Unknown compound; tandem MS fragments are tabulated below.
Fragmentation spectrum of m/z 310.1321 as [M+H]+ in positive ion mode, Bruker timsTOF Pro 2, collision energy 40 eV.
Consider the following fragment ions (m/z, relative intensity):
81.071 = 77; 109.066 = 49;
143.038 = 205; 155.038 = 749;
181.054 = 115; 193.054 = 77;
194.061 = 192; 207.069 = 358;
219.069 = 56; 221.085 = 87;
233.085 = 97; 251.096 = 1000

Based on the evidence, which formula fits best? C15H20ClN3O2
Enter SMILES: CNC(=O)C12CCOCC1CN(c1nccc(C)c1Cl)C2
Putative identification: (3aR,7aR)-2-(3-chloro-4-methylpyridin-2-yl)-N-methyl-octahydropyrano[3,4-c]pyrrole-7a-carboxamide
